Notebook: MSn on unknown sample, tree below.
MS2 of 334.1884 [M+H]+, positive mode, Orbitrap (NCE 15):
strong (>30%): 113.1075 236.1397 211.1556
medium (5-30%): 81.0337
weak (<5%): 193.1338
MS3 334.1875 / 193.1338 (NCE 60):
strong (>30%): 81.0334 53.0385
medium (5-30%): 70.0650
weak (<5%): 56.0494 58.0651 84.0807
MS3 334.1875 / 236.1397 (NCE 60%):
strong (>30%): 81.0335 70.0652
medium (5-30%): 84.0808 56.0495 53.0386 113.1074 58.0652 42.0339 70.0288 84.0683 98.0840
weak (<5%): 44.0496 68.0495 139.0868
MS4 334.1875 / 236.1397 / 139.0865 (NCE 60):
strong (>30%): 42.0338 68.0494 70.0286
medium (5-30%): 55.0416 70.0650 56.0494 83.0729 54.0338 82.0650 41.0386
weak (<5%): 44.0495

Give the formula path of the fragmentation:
C16H24N5O3+, minus C4H6N2O gives C12H18N3O2+, minus C5H7NO gives C7H11N2O+
{"formula": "C16H23N5O3", "smiles": "CCc1noc(C(C)N2CCN(C(=O)NCc3ccco3)CC2)n1"}
